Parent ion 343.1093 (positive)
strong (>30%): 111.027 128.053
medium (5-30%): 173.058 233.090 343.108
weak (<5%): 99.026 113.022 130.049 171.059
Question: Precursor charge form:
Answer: [M+H]+
Question: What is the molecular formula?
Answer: C16H17F3N2OS
Question: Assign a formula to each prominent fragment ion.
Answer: 233.090 C10H12F3N2O+, 173.058 C9H8F3+, 128.053 C6H10NS+, 111.027 C6H7S+
Question: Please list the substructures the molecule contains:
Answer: urea; benzene ring; thiophene; trifluoromethyl
Question: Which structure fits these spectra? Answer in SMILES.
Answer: CC(NC(=O)NCCc1cccs1)c1cccc(C(F)(F)F)c1
Question: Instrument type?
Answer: Bruker timsTOF Pro 2
Question: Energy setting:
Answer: 20 eV
Question: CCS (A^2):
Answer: 170.9
